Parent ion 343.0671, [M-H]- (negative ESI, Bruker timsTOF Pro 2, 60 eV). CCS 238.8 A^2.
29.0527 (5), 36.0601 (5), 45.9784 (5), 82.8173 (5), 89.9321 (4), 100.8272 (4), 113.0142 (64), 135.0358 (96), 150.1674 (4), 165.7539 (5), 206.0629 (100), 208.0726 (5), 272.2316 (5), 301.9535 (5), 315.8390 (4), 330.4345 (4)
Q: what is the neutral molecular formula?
C13H14F2N4O3S
Top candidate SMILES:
COC1CC(c2ncn[nH]2)N(S(=O)(=O)c2cccc(F)c2F)C1
